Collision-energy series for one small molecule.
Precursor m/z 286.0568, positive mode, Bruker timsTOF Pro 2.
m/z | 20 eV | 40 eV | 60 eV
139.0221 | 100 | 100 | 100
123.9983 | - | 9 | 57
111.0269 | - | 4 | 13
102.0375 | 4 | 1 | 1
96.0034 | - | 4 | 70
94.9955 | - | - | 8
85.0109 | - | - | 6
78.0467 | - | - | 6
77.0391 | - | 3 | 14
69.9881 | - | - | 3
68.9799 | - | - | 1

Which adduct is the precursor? [M+H]+. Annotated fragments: 139.0221 C7H7OS+; 123.9983 C6H4OS+; 111.0269 C6H7S+; 96.0034 C5H4S+. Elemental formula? C12H15NO3S2. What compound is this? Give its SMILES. CCc1ccc(C(=O)NC2(C(=O)O)CCSC2)s1.
